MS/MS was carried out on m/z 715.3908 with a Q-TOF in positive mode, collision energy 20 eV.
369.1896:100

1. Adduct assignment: [2M+Na]+
2. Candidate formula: C18H26N4O3
